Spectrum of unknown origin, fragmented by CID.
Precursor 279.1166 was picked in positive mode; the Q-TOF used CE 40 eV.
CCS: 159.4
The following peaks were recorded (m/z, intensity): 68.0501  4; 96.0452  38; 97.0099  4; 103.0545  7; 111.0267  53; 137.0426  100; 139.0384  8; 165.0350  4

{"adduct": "[M+H]+", "neutral_mass": "278.1089", "precursor_ion": "C14H19N2O2S+", "fragments": "137.0426 C8H9S+; 111.0267 C6H7S+; 97.0099 C5H5S+; 96.0452 C5H6NO+; 68.0501 C4H6N+", "formula": "C14H18N2O2S", "rdbe": "7", "groups": "amide, thiophene", "smiles": "Cc1ccc(C2CC2C(=O)NCC(=O)NC2CC2)s1"}
